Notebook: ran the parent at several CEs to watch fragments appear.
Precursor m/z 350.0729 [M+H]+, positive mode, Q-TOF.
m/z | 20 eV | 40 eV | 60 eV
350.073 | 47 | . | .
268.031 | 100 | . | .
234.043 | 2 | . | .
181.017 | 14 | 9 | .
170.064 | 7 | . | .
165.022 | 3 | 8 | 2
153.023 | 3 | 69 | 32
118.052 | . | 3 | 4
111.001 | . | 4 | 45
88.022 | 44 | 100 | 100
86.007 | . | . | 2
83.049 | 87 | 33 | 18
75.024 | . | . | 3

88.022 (C3H6NS+) becomes the base peak at high energy, while 268.031 (C11H11ClN3OS+) holds that role at low energy.
1. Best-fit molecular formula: C16H16ClN3O2S
2. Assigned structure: O=C(C1CCC1)N1CSCC1c1nc(-c2cccc(Cl)c2)no1
3. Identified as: 3-(3-chlorophenyl)-5-(3-cyclobutanecarbonyl-1,3-thiazolidin-4-yl)-1,2,4-oxadiazole
